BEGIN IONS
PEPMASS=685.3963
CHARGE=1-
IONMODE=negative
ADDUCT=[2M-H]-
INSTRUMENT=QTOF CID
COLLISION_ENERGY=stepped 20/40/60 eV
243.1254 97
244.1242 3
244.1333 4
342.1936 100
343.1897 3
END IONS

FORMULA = C18H25N5O2
SMILES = C1CC(C(=O)Nc2cccc3[nH]cnc23)CN(C(=O)NCC(C)C)C1
